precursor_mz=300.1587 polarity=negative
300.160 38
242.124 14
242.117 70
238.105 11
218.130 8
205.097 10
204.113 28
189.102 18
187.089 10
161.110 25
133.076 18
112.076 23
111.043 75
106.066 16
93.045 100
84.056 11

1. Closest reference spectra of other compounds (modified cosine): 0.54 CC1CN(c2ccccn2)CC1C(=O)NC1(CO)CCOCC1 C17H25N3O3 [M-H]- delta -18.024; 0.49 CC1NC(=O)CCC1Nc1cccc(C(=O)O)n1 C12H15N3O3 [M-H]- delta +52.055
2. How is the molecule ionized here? [M-H]-
3. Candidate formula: C14H19N7O
4. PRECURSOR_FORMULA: C14H18N7O-
5. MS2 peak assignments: 242.117 C11H12N7-, 204.113 C11H14N3O-, 161.110 C10H13N2-, 112.076 C6H10NO-, 93.045 C5H5N2-
6. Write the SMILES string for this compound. CC1CN(c2ccccn2)CC1C(=O)NCc1nnnn1C
7. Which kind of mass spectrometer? Bruker timsTOF Pro 2
8. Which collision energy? 40 eV
9. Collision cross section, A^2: 175.3
